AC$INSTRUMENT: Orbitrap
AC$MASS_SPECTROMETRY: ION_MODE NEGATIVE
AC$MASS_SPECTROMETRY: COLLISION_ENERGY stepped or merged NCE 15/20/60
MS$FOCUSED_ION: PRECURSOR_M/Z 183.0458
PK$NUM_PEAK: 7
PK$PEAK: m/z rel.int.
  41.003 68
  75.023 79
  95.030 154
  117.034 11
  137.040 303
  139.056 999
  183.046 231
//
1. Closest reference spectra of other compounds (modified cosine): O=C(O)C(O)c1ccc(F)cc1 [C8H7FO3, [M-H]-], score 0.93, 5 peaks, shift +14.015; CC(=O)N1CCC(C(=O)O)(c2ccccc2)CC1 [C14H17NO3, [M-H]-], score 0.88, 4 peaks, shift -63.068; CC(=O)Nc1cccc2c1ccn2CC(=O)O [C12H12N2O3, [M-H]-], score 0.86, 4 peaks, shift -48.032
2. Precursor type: [M-H]-
3. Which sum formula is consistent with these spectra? C9H9FO3
4. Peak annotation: 139.056 C8H8FO-; 137.040 C8H6FO-; 95.030 C6H4F-
5. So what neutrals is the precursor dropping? CO2 (carbon dioxide) to 139.056; CH2O2 (formic acid (or H2O + CO)) to 137.040
6. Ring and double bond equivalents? 5
7. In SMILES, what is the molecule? CC(O)(C(=O)O)c1cccc(F)c1
